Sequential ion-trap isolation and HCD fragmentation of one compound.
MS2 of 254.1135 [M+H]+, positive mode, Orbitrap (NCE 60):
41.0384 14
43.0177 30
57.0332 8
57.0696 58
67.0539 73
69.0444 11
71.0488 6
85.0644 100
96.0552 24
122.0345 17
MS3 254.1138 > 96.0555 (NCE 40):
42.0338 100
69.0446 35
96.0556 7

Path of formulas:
C11H16N3O4+ -(C7H10O4)-> C4H6N3+
{"formula": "C11H15N3O4", "smiles": "C1CCCOC1C(=O)Nc1cnn(CC(=O)O)c1"}
